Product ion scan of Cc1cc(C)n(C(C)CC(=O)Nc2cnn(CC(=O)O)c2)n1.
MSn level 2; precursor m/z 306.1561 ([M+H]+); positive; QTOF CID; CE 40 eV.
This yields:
Intense, 30-100%: 97.077, 164.083. Moderate, 5-30%: 123.092, 69.035, 140.046, 136.064, 210.088, 192.077.
CCS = 175.1
